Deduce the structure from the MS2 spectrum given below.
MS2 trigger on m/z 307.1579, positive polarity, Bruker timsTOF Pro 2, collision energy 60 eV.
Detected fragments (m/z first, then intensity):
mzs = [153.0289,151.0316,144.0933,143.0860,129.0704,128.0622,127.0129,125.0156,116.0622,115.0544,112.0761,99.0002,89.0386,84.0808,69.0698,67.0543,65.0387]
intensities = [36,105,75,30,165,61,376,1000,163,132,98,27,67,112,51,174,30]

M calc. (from [M+H]+): 307.1579 - 1.0073 = 306.1506 Da
Of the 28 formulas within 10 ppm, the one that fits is C17H23ClN2O (+2.4 ppm, RDBE 7).
Reading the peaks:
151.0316 C9H8Cl+, loss of C8H16N2O
144.0933 C11H12+, loss of C6H12ClN2O
129.0704 C10H9+, loss of C7H15ClN2O
125.0156 C7H6Cl+, loss of C10H18N2O; chlorobenzyl
116.0622 C9H8+, loss of C8H16ClN2O
115.0544 C9H7+, loss of C8H17ClN2O
112.0761 C6H10NO+, loss of C11H14ClN
84.0808 C5H10N+, loss of C12H14ClNO
67.0543 C5H7+, loss of C12H17ClN2O
Product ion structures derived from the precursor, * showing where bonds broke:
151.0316 *CC(*)Cc1ccccc1Cl
125.0156 *Cc1ccccc1Cl
112.0761 *C(=O)C1CCC(N)C1
84.0808 *C1CCC(N)C1
Note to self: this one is NC1CCC(C(=O)N2CCCC2Cc2ccccc2Cl)C1, C17H23ClN2O.
